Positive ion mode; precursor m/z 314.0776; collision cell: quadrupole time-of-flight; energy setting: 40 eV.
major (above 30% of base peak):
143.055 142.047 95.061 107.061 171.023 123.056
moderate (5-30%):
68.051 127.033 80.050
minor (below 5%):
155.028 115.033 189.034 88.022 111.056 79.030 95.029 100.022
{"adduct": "[M+H]+", "formula": "C13H13F2N3O2S", "name": "N-(2,5-difluorophenyl)-N-methyl-5H,6H,7H-pyrrolo[1,2-a]imidazole-3-sulfonamide", "smiles": "CN(c1cc(F)ccc1F)S(=O)(=O)c1cnc2n1CCC2"}
